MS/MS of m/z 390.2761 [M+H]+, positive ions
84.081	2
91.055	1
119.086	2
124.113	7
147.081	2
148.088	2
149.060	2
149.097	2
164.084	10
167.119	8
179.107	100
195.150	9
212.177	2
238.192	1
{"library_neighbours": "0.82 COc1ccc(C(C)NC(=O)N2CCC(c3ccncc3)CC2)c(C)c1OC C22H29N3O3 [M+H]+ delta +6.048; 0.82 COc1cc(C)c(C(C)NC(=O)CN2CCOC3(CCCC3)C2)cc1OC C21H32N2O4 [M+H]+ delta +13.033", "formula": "C22H35N3O3", "groups": "methoxy, tertiary amine, urea, benzene ring, piperidine", "name": "N-[1-(3,4-dimethoxy-2-methylphenyl)ethyl]-[1,4'-bipiperidine]-1'-carboxamide", "smiles": "COc1ccc(C(C)NC(=O)N2CCC(N3CCCCC3)CC2)c(C)c1OC", "instrument": "Bruker timsTOF Pro 2", "collision_energy": "40 eV", "ccs": "187.3"}
